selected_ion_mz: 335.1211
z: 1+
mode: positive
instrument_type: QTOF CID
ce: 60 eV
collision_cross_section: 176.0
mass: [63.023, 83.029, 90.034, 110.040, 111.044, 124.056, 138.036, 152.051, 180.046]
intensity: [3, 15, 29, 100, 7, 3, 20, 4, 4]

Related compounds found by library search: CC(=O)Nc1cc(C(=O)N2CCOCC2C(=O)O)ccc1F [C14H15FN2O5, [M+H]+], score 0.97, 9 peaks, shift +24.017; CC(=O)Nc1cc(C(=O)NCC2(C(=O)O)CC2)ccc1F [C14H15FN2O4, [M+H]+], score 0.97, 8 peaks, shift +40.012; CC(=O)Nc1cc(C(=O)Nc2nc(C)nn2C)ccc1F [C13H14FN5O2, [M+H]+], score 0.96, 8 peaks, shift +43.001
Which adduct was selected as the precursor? [M+H]+
Exact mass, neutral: 334.1129
Give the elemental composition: C17H16F2N2O3
Fragment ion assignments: 110.040 C6H5FN+, 90.034 C6H4N+, 83.029 C5H4F+
How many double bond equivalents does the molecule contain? 10
Which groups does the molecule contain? amide; benzene ring; aryl fluoride
Candidate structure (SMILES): CCOc1ccc(F)cc1NC(=O)c1ccc(F)c(NC(C)=O)c1
Name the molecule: 3-acetamido-N-(2-ethoxy-5-fluorophenyl)-4-fluorobenzamide
